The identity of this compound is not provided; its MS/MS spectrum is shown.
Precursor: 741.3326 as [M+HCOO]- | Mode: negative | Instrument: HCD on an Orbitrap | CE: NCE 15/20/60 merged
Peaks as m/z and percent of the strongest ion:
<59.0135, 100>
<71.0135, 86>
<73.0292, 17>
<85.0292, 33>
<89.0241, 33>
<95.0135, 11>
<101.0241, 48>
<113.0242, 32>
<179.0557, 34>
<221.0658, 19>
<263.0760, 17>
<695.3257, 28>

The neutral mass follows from [M+HCOO]- as 741.3326 - 44.9982 = 696.3344 Da.
How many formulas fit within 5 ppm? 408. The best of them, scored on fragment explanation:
C30H52F4O13 0.0 ppm, 100%
C32H44N10O8 +0.1 ppm, 100%
C36H53FO10S +0.1 ppm, 100%
C40H48N4O5S -0.2 ppm, 100%
C35H52O14 -1.9 ppm, 100%
Fragment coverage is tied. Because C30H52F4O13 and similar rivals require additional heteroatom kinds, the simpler C35H52O14 is chosen (-1.9 ppm; RDBE 10).
Breaking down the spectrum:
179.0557 C6H11O6-, loss of C30H42O10
113.0242 C5H5O3-, loss of C31H48O13; hexuronic-acid or hexose ring fragment
101.0241 C4H5O3-, loss of C32H48O13
89.0241 C3H5O3-, loss of C33H48O13
85.0292 C4H5O2-, loss of C32H48O14
71.0135 C3H3O2-, loss of C33H50O14
59.0135 C2H3O2-, loss of C34H50O14; acetate or sugar cross-ring ion
Answer: Xysmalorin; C35H52O14; CC12CCC(OC3OC(CO)C(O)C(O)C3OC3OC(CO)C(O)C(O)C3O)CC1=CCC1C2CCC2(C)C(C3=CC(=O)OC3)CCC12O
Class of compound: Steroids and steroid derivatives / Steroidal glycosides
